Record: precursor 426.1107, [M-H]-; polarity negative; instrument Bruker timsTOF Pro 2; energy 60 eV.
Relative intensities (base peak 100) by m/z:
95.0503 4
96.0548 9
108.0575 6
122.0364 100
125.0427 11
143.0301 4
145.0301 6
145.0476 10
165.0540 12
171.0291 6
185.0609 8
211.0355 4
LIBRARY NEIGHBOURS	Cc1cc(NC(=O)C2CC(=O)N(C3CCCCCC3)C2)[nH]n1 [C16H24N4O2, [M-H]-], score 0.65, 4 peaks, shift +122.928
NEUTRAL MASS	427.1177
CANDIDATE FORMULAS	C13H28ClF2N3O4S2 (+0.5 ppm), C19H20F3N3O3S (+0.5 ppm), C14H15F6N7O2 (-2.7 ppm), C14H18ClF4N7O2 (+7.8 ppm), C12H23ClFN9OS2 (+9.4 ppm); 228 CHNOPSFCl formulas within 10 ppm
FORMULA	C19H20F3N3O3S
PRECURSOR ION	C19H19F3N3O3S-
FRAGMENTS	143.0301 C10H4F-; 122.0364 C5H4N3O-; 96.0548 C4H6N3-
SMILES	Cc1cc(NC(=O)C2CC2c2ccc(C(F)(F)F)cc2)n(C2CCS(=O)(=O)C2)n1
